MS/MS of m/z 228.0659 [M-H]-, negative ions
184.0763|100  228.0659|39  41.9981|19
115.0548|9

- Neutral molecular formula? C13H11NO3
- Which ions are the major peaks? 184.0763 C12H10NO-, 41.9981 CNO-
- Neutral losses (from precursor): CO2 (carbon dioxide) to 184.0763
- Anything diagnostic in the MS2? 41.9981 = cyanate
- Top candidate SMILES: Cc1cccc(-c2ccc(C(=O)O)c(=O)[nH]2)c1
- Instrument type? Orbitrap ID-X
- Which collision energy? NCE 20/30/60 merged
